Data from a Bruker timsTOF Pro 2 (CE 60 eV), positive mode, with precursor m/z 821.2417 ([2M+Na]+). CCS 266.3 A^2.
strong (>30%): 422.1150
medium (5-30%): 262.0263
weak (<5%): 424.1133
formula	C20H21N3O4S
smiles	CS(=O)(=O)c1nc(C(=O)NC2(c3ccccc3)CCOCC2)c2ccccn12
